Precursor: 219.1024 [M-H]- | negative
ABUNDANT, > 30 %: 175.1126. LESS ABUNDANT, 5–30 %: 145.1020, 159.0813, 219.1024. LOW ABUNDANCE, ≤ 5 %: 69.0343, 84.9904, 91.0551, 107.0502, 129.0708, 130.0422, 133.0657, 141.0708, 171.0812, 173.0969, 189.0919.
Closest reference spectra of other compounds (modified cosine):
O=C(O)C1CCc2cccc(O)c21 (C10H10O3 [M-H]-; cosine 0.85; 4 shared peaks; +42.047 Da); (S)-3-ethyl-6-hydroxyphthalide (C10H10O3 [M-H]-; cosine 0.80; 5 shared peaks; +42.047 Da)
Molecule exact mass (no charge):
220.1099
Possible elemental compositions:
C11H18F2S (-0.2 ppm), C13H16O3 (-1.2 ppm), C8H17ClN4O (+2.7 ppm); 5 CHNOPSFCl formulas within 5 ppm
Neutral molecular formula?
C13H16O3
Annotate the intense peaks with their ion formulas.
175.1126 C12H15O-; 159.0813 C11H11O-; 145.1020 C11H13-
Can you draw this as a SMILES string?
Cc1ccccc1C1(C(=O)O)CCOCC1
Instrument:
Orbitrap ID-X, MSn scans merged into one pseudo-MS2
Energy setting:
stepped or merged NCE 15/20/40/60
